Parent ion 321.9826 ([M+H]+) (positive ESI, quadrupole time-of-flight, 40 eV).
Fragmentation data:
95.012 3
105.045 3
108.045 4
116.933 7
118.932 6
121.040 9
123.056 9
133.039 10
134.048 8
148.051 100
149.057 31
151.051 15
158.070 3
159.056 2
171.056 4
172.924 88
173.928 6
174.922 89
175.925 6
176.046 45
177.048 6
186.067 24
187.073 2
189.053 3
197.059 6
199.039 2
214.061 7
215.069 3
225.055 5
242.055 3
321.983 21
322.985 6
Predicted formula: C12H8BrN3O3. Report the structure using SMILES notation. O=C(Nc1ccc2[nH]c(=O)[nH]c2c1)c1ccc(Br)o1.
